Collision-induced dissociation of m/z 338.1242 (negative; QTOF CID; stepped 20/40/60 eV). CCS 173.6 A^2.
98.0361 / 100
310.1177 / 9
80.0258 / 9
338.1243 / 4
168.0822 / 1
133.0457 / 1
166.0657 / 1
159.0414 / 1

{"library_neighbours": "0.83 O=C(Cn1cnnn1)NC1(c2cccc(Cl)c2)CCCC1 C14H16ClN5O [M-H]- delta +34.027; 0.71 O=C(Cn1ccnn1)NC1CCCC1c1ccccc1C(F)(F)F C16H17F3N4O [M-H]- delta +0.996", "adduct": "[M-H]-", "candidate_formulas": "C15H16F3N5O (+2.3 ppm), C14H21ClF3N3O (-3.1 ppm), C13H22FNO8 (-4.3 ppm); 48 CHNOPSFCl formulas within 10 ppm", "formula": "C15H16F3N5O", "groups": "amide; benzene ring; trifluoromethyl", "smiles": "O=C(Cn1cnnn1)NC1CCCC1c1ccccc1C(F)(F)F"}
